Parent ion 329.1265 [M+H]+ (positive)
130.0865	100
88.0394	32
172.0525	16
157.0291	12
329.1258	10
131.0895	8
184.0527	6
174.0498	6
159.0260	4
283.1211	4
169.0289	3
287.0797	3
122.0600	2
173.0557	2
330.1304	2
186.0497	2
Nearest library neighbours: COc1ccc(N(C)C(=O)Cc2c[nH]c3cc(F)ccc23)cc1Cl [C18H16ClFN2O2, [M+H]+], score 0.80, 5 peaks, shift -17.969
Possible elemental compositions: C12H24O8S (+0.1 ppm), C10H18F2N4O6 (-0.7 ppm), C15H21ClN2O4 (+0.7 ppm), C16H16N4O4 (+6.3 ppm), C9H19F2N6O3P (-9.8 ppm); 59 CHNOPSFCl formulas within 10 ppm
Which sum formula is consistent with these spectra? C15H21ClN2O4
Degrees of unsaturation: 6
Which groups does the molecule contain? carboxylic acid, amide, methoxy, tertiary amine, benzene ring, aryl chloride
SMILES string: COc1cc(Cl)c(C)cc1NC(=O)CN(CC(=O)O)C(C)C
Instrument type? Bruker timsTOF Pro 2
Collision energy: stepped 20/40/60 eV
Collision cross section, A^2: 178.3
